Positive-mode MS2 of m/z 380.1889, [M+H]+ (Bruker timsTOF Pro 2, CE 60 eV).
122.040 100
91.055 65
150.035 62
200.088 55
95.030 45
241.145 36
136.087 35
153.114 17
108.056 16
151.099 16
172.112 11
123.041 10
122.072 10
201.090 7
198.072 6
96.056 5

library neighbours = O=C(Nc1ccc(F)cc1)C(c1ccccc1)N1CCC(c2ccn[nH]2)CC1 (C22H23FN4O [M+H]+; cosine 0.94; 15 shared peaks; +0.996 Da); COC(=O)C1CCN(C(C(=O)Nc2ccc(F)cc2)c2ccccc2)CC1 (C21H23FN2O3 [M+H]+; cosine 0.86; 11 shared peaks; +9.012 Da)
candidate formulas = C21H22FN5O (+2.1 ppm), C15H29F4NO3S (+3.2 ppm), C13H26FN7O3S (+3.8 ppm); 61 CHNOPSFCl formulas within 10 ppm
formula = C21H22FN5O
precursor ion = C21H23FN5O+
fragments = 150.035 C8H5FNO+; 122.040 C7H5FN+; 91.055 C7H7+
diagnostic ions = 91.055 = benzyl/tropylium
smiles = O=C(Nc1ccc(F)cc1)C(c1ccccc1)N1CCC(c2nnc[nH]2)CC1
